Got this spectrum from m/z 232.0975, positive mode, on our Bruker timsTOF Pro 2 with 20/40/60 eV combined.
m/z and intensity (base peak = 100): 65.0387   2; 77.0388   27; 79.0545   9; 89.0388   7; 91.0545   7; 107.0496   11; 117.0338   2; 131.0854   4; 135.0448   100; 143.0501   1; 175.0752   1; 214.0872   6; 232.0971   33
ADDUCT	[M+H-CH3OH]+
FORMULA	C14H17NO4
GROUPS	carboxylic acid, amide, methoxy, benzene ring
SMILES	COC(C(=O)NCc1cccc(C(=O)O)c1)C1CC1
NAME	3-[(2-cyclopropyl-2-methoxyacetamido)methyl]benzoic acid
